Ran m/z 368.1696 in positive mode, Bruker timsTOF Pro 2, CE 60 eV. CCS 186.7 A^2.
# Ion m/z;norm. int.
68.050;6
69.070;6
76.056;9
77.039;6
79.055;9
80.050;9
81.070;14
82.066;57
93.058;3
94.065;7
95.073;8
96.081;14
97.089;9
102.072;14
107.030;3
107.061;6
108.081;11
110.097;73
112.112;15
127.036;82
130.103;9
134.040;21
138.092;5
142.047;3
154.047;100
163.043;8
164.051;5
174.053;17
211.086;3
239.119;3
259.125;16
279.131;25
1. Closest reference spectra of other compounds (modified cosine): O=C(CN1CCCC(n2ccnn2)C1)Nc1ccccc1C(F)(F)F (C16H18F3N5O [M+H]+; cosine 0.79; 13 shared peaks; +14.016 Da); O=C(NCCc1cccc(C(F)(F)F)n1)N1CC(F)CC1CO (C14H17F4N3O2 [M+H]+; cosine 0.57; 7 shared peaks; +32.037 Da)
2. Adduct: [M+H]+
3. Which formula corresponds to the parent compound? C17H20F3N5O
4. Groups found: amide; tertiary amine; benzene ring; piperidine; trifluoromethyl
5. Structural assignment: O=C(CN1CCC(Cn2ccnn2)CC1)Nc1ccccc1C(F)(F)F
6. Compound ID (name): 2-{4-[(1H-1,2,3-triazol-1-yl)methyl]piperidin-1-yl}-N-[2-(trifluoromethyl)phenyl]acetamide
